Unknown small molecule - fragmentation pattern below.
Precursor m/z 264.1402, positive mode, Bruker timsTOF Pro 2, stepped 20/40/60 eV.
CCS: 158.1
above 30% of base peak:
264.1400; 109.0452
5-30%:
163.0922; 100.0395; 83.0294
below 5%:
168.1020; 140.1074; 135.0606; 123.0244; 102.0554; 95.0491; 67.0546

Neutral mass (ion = [M+H]+): 264.1402 - 1.0073 = 263.1329 Da.
Candidates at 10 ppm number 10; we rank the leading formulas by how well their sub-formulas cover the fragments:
C15H18FNO2 +2.9 ppm, 100%
C8H15F2N7O +8.8 ppm, 90%
C8H18FN7S +0.3 ppm, 68%
Most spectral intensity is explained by C15H18FNO2; it sits at +2.9 ppm with RDBE 7.
Can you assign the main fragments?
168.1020 C9H14NO2+, loss of C6H5F
163.0922 C11H12F+, loss of C4H7NO2
109.0452 C7H6F+, loss of C8H13NO2; fluorobenzyl
100.0395 C4H6NO2+, loss of C11H13F
Likely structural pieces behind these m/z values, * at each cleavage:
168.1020 *C1(C(=O)N2CC(O)C2)CCCC1
163.0922 *C1(c2ccc(F)cc2)CCCC1
100.0395 *C(=O)N1CC(O)C1
These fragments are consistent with 1-[1-(4-fluorophenyl)cyclopentanecarbonyl]azetidin-3-ol, C15H18FNO2 (O=C(N1CC(O)C1)C1(c2ccc(F)cc2)CCCC1).
